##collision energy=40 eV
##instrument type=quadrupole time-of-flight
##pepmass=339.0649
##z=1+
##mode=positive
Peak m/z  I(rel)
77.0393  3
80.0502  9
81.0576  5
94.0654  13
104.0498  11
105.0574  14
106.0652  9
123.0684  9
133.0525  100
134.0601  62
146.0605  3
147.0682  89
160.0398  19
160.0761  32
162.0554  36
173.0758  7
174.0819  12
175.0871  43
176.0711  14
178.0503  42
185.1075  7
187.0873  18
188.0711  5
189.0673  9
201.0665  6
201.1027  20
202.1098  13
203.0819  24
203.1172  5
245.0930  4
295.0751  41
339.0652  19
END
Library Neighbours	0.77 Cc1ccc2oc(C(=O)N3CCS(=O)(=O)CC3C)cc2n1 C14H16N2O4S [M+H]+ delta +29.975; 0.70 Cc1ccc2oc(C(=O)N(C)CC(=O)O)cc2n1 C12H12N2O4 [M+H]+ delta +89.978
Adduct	[M+H]+
Formula	C14H14N2O6S
Fragments	295.0751 C13H15N2O4S+; 175.0871 C10H11N2O+; 162.0554 C9H8NO2+; 134.0601 C8H8NO+; 133.0525 C8H7NO+
Neutral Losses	CO2 (carbon dioxide) to 295.0751
Name	4-{5-methylfuro[3,2-b]pyridine-2-carbonyl}-1,1-dioxo-1lambda6-thiomorpholine-3-carboxylic acid
Smiles	Cc1ccc2oc(C(=O)N3CCS(=O)(=O)CC3C(=O)O)cc2n1
